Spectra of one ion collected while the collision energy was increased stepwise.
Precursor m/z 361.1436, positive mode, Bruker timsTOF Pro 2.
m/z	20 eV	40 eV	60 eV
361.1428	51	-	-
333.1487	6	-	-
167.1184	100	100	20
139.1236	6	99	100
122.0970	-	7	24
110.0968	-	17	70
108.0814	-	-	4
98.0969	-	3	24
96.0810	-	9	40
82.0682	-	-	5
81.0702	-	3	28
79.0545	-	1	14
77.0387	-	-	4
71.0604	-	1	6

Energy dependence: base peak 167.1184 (C9H15N2O+) at low CE -> 139.1236 (C8H15N2+) at high CE.
Question: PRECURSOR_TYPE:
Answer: [M+H]+
Question: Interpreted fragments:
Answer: 167.1184 C9H15N2O+, 139.1236 C8H15N2+, 122.0970 C8H12N+, 110.0968 C7H12N+, 98.0969 C6H12N+, 96.0810 C6H10N+, 81.0702 C6H9+, 79.0545 C6H7+
Question: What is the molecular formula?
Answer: C18H21ClN4O2
Question: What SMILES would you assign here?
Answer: N#Cc1ccc(NC(=O)CCN2CC(=O)NC3CCCCC32)cc1Cl
